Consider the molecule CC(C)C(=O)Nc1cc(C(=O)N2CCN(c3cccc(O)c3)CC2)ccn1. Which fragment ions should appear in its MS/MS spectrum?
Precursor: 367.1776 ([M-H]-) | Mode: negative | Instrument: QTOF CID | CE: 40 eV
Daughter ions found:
**HIGH** 297.137 [C16H17N4O2-]
**MID** 134.061 [C8H8NO-]	228.078 [C12H10N3O2-]	162.067 [C8H8N3O-]
**LOW** 203.082 [C11H11N2O2-]	93.046 [C5H5N2-]	270.126 [C15H16N3O2-]
Collision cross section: 188.0
